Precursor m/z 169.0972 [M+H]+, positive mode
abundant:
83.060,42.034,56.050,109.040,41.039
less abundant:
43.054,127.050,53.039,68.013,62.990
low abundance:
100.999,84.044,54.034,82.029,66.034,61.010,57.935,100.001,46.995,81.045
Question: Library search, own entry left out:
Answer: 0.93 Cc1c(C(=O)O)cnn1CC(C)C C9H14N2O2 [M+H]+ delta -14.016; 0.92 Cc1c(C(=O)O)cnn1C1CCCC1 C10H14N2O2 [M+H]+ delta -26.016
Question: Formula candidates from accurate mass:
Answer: C8H12N2O2 (+0.3 ppm)
Question: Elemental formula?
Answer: C8H12N2O2
Question: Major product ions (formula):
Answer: 127.050 C5H7N2O2+, 109.040 C5H5N2O+, 83.060 C4H7N2+, 43.054 C3H7+, 41.039 C3H5+
Question: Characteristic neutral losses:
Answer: C3H6 (propene) to 127.050
Question: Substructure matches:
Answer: carboxylic acid, pyrazole
Question: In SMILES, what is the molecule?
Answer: Cc1c(C(=O)O)cnn1C(C)C
Question: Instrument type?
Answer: Orbitrap ID-X
Question: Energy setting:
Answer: 60% (normalized)
